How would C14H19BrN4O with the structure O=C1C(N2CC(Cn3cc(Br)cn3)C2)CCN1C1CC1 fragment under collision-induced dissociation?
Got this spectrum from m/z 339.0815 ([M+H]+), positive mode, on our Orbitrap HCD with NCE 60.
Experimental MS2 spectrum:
strong (>30%): 70.0649 96.0805
medium (5-30%): 42.0338 58.0650 68.0492 84.0805 97.0884 98.0962 119.0602 120.0680 125.1072 153.1022 158.9552 198.9868
weak (<5%): 55.0541 79.0540 93.0571 94.0649 108.0806 201.0025
